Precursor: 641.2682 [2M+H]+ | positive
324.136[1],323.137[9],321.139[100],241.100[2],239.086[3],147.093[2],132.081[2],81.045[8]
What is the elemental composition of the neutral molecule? C15H20N4O2S. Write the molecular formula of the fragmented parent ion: C30H41N8O4S2+. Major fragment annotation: 81.045 C4H5N2+. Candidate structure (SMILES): CCS(=O)(=O)N1CCc2c(cccc2NCc2ncc[nH]2)C1. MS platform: Bruker timsTOF Pro 2. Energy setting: stepped 20/40/60 eV. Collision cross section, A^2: 231.5.
